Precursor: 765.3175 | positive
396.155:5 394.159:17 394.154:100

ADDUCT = [2M+Na]+
FORMULA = C20H22FN3O3
FRAGMENTS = 394.154 C20H22FN3NaO3+
INSTRUMENT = Bruker timsTOF Pro 2
COLLISION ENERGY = 20 eV
CCS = 255.9
